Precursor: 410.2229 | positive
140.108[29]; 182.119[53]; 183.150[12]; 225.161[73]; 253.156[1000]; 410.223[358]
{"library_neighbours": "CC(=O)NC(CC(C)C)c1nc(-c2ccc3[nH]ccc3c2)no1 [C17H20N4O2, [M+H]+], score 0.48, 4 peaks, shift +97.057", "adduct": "[M+H]+", "candidate_formulas": "C19H31N5O3S (+2.1 ppm), C18H36ClN3O3S (-2.4 ppm), C15H30F2N7O2P (-2.5 ppm), C24H31N3OS (-7.7 ppm); 65 CHNOPSFCl formulas within 10 ppm", "formula": "C19H31N5O3S", "fragments": "253.156 C13H21N2O3+; 225.161 C12H21N2O2+; 182.119 C10H16NO2+", "groups": "amide, piperidine", "smiles": "N(C(=O)CN(C)C(=O)CCC1CCN(C(C)=O)CC1)c1nnc(CC(C)C)s1", "instrument": "Bruker timsTOF Pro 2", "collision_energy": "20 eV", "ccs": "194.7"}
